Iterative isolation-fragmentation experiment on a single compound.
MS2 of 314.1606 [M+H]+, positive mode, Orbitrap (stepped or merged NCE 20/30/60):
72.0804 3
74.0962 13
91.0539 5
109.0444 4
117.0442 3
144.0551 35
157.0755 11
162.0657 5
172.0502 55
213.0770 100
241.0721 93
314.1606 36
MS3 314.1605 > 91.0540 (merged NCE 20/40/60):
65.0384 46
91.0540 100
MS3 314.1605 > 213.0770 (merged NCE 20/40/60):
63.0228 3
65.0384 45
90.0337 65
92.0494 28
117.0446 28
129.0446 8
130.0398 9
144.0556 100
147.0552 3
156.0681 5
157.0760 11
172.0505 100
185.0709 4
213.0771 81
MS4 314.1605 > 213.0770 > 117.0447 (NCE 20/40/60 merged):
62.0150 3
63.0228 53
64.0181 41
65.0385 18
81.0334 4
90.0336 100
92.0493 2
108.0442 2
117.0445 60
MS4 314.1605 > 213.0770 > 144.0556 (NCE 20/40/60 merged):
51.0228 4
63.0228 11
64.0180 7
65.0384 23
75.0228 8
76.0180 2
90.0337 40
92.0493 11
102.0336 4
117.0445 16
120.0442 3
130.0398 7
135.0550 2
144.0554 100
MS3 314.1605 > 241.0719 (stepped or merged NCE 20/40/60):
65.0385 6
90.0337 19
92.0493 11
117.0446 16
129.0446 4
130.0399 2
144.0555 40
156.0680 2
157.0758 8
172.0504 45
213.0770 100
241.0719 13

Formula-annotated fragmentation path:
C16H20N5O2+ -(C5H11NO)-> C11H9N4O+
C16H20N5O2+ -(C4H11N)-> C12H9N4O2+
FORMULA: C16H19N5O2
SMILES: CCN(CC)C(=O)Cn1c(=O)c2nnc(C)n2c2ccccc21
